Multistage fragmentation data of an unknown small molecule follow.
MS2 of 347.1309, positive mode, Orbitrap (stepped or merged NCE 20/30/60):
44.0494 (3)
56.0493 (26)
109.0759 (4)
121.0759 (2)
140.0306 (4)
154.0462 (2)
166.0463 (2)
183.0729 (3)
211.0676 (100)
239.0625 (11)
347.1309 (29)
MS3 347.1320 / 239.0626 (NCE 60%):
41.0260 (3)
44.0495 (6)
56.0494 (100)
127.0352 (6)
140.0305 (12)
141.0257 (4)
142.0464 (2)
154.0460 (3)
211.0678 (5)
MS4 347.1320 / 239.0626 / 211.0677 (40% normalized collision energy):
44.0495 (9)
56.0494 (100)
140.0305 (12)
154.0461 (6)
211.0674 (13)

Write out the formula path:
C17H17F2N4O2+, minus C6H8N2 gives C11H9F2N2O2+, minus CO gives C10H9F2N2O+
Adduct: [M+H]+
Formula: C17H16F2N4O2
Smiles: Cc1ccnc(NC(=O)CN2CCN(c3ccc(F)c(F)c3)C2=O)c1
